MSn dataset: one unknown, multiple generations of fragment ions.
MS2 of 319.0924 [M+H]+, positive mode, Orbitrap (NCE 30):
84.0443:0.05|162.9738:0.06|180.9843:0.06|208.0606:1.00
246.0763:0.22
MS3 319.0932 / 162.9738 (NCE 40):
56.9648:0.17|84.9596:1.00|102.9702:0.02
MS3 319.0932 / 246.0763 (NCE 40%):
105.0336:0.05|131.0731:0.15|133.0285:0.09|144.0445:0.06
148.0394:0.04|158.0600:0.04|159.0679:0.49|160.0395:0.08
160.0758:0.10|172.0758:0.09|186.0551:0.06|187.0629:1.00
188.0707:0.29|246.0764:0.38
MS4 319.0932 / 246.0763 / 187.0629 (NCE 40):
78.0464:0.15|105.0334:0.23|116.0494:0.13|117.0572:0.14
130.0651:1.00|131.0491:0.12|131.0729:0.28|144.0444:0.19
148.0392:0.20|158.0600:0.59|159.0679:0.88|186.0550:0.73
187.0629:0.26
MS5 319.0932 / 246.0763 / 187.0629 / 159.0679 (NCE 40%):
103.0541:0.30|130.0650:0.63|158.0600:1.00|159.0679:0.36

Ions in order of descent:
C15H15N2O6+, minus C2H3NO2 gives C13H12NO4+, minus C2H3O2 gives C11H9NO2+, minus CO gives C10H9NO+
Question: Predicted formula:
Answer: C15H14N2O6
Question: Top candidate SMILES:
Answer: O=C(O)COc1cccc2c1CN(C1CCC(=O)NC1=O)C2=O
